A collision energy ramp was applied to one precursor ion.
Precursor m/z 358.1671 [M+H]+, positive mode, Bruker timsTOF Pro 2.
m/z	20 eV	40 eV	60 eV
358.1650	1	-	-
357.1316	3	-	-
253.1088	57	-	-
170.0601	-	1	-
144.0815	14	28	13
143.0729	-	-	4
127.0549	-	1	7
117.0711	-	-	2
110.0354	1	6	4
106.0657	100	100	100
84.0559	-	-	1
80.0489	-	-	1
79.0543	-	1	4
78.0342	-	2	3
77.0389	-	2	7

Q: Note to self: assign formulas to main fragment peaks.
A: 253.1088 C14H13N4O+, 144.0815 C10H10N+, 106.0657 C7H8N+
Q: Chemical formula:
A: C21H19N5O
Q: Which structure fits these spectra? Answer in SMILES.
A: O=C(Nc1ccn(CCc2ccncc2)n1)Nc1cccc2ccccc12
Q: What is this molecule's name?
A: 1-(naphthalen-1-yl)-3-{1-[2-(pyridin-4-yl)ethyl]-1H-pyrazol-3-yl}urea
